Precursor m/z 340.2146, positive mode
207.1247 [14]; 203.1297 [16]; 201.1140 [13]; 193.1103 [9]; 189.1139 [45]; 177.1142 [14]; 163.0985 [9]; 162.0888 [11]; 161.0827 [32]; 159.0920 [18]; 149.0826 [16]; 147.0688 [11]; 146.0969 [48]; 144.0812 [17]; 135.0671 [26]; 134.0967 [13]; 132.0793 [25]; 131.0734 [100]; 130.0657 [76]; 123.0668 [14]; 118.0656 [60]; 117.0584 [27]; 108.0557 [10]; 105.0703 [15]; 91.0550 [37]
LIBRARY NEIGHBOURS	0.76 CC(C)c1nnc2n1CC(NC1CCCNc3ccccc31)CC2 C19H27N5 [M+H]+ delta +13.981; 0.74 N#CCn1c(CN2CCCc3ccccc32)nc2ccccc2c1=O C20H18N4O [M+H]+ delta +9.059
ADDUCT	[M+H]+
NEUTRAL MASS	339.2059
CANDIDATE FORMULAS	C16H26FN5O2 (+0.8 ppm), C15H33NO5S (-1.8 ppm), C19H25N5O (+4.2 ppm), C17H35Cl2NO (-6.6 ppm), C13H30FN5O2S (-9.1 ppm); 21 CHNOPSFCl formulas within 10 ppm
FORMULA	C19H25N5O
SMILES	CN1CCN(c2cc(N3CCCC3CO)ncn2)Cc2ccccc21
NAME	{1-[6-(1-methyl-2,3,4,5-tetrahydro-1H-1,4-benzodiazepin-4-yl)pyrimidin-4-yl]pyrrolidin-2-yl}methanol
INSTRUMENT	Bruker timsTOF Pro 2
COLLISION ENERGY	60 eV
CCS	184.1
